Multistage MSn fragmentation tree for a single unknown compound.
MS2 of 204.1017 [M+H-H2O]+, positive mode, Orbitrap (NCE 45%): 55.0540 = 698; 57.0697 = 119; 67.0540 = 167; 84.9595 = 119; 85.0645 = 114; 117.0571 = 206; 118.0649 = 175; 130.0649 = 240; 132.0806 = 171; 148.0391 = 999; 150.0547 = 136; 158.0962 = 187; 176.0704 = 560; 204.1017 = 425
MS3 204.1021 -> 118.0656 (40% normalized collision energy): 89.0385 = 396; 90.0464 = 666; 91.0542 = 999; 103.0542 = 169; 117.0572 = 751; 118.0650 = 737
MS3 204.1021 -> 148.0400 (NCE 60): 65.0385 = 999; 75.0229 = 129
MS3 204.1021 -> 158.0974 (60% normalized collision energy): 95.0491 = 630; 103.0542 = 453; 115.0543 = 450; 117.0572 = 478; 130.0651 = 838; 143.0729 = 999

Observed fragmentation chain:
C12H14NO2+ -(C4H6O2)-> C8H8N+
C12H14NO2+ -(C4H8)-> C8H6NO2+
C12H14NO2+ -(CH2O2)-> C11H12N+
{"formula": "C12H15NO3", "smiles": "O=C(O)c1ccc(N2CCC(O)CC2)cc1"}
